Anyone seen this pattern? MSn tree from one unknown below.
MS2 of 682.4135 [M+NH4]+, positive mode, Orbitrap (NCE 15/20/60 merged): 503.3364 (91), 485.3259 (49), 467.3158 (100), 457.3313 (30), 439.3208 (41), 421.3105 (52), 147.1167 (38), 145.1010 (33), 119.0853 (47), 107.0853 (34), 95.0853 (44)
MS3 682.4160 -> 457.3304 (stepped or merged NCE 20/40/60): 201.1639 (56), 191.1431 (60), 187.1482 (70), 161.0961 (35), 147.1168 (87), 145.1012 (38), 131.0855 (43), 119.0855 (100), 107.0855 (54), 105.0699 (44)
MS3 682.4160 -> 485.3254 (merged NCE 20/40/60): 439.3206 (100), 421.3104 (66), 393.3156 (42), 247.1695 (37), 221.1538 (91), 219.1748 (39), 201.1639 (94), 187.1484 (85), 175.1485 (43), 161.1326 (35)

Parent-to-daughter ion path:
C36H60NO11+ -(C7H15NO7)-> C29H45O4+
C36H60NO11+ -(C6H15NO6)-> C30H45O5+
Provide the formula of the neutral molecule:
C36H56O11
Can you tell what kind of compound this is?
Terpene glycosides
Structure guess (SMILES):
C12(C(=O)OC3OC(CO)C(O)C(O)C3O)CCC(C)C(C)(O)C1C1=CCC3C4(C)CCC(O)C(C)(C(=O)O)C4CCC3(C)C1(C)CC2
Compound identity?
Ilexsaponin A1
Which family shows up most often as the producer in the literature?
Aquifoliaceae
